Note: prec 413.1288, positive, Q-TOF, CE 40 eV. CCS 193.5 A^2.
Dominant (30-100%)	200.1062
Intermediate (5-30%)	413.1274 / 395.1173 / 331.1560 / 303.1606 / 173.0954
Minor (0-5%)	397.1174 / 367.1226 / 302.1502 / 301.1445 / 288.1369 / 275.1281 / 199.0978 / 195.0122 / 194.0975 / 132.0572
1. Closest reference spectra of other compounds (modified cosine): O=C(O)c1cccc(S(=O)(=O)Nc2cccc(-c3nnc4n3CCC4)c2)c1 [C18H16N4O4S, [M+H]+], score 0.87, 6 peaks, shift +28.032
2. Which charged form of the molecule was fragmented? [M+H]+
3. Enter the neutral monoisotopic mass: 412.1205
4. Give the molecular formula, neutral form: C20H20N4O4S
5. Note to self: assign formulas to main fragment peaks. 395.1173 C20H19N4O3S+
6. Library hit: 3,4-dimethyl-5-[(3-{5H,6H,7H-pyrrolo[2,1-c][1,2,4]triazol-3-yl}phenyl)sulfamoyl]benzoic acid
7. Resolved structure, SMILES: Cc1cc(C(=O)O)cc(S(=O)(=O)Nc2cccc(-c3nnc4n3CCC4)c2)c1C
